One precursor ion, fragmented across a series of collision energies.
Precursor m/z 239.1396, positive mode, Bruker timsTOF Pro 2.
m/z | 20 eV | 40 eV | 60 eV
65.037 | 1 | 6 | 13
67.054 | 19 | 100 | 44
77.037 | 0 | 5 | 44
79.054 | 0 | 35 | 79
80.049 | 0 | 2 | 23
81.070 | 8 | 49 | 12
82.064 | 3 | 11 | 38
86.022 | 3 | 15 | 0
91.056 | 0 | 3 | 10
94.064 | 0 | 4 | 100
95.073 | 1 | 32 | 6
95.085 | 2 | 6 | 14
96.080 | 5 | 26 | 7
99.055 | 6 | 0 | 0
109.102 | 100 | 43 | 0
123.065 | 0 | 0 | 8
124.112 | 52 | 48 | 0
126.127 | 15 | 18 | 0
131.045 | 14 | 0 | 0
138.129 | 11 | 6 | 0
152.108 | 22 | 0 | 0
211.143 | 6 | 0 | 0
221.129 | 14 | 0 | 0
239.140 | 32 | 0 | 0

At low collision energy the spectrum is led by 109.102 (C8H13+); at high energy, 94.064 (C6H8N+) takes over.
Adduct: [M+H-H2O]+. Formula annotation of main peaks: 221.129 C12H17N2O2+, 152.108 C9H14NO+, 138.129 C9H16N+, 131.045 C4H7N2O3+, 126.127 C8H16N+, 124.112 C8H14N+, 109.102 C8H13+, 96.080 C6H10N+. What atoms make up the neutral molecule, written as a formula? C12H20N2O4. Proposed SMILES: CCCC1(O)CCN(C(=O)C2COC(=O)N2)CC1. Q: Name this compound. 4-(4-hydroxy-4-propylpiperidine-1-carbonyl)-1,3-oxazolidin-2-one.
